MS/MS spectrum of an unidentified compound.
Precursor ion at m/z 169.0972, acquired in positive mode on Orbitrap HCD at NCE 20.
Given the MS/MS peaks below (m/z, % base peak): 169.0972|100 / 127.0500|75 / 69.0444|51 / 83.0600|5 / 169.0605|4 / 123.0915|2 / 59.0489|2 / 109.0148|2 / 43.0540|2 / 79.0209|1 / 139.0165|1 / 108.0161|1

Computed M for [M+H]+: 169.0972 - 1.0073 = 168.0899
The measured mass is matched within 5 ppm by C8H12N2O2 alone (+0.3 ppm, RDBE 4).
Which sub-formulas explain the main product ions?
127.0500 C5H7N2O2+, loss of propene (C3H6)
83.0600 C4H7N2+, loss of C4H6O2
69.0444 C3H5N2+, loss of C5H8O2
Fragmentation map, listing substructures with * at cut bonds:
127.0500 *C(C(=O)O)n1ccnc1
83.0600 *C(*)n1ccnc1
69.0444 *n1ccnc1
Formula C8H12N2O2 - structure CC(C)C(C(=O)O)n1ccnc1.
